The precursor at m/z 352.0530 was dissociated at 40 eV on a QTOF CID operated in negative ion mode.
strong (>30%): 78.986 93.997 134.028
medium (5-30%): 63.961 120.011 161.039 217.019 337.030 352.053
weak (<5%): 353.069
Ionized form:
[M-H]-
Precursor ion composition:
C15H15ClN3O3S-
What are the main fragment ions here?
161.039 C5H9N2O2S-; 134.028 C4H8NO2S-; 93.997 CH4NO2S-; 78.986 CH3O2S-; 63.961 O2S-
Formula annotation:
C15H16ClN3O3S
Substructures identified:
amide, sulfonamide, benzene ring, pyridine, pyrrolidine, aryl chloride
Structure, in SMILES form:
CS(=O)(=O)NC1CCN(C(=O)c2cc(Cl)cc3cccnc23)C1
